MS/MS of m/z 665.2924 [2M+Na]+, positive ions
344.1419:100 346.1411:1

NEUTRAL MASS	321.1511
FORMULA	C16H23N3O2S
PRECURSOR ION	C32H46N6NaO4S2+
INSTRUMENT	Bruker timsTOF Pro 2
COLLISION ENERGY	stepped 20/40/60 eV
CCS	249.1
